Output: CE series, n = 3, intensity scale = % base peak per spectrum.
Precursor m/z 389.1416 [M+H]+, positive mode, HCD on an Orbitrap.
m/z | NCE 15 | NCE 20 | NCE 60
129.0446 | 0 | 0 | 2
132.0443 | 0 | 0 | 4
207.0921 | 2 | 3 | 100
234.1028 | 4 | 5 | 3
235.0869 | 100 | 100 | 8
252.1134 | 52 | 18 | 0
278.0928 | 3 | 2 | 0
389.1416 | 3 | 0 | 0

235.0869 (C15H11N2O+) is most intense at low collision energy but is overtaken by 207.0921 (C14H11N2+) at high collision energy.
- Peak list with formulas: 252.1134 C15H14N3O+, 235.0869 C15H11N2O+, 207.0921 C14H11N2+
- Proposed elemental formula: C22H17FN4O2
- Suggested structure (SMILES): O=C(Nc1ccccc1F)NC1N=C(c2ccccc2)c2ccccc2NC1=O
